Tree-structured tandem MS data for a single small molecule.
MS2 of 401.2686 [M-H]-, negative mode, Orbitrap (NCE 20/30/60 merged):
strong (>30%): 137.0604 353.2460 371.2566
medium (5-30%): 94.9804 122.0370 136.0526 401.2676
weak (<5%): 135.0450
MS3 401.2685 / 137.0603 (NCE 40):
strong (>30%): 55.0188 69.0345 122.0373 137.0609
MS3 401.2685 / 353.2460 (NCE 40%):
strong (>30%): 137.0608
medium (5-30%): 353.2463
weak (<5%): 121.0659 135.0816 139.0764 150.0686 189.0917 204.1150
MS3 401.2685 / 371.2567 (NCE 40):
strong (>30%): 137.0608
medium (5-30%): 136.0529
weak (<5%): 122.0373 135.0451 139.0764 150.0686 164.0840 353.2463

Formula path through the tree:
C25H37O4-, minus CH4O2 gives C24H33O2-
C25H37O4-, minus CH2O gives C24H35O3-
{"formula": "C25H38O4", "class": "Alcohols and polyols", "smiles": "O=C1C(O)=C(C(C)CO)C2CC=C(C)C(O)CCC(C)=CCCC(C)=CCC12C", "name": "Terpestacin"}
